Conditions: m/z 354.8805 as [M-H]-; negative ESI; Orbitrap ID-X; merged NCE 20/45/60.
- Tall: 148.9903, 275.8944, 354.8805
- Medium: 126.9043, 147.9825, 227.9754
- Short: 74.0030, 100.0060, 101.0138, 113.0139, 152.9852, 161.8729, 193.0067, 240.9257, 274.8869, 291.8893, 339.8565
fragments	275.8944 C7H2ClIN2-; 148.9903 C7H2ClN2-; 126.9043 I-
formula	C8H6ClIN2O2S
smiles	CS(=O)(=O)c1nc2cc(I)c(Cl)cc2[nH]1
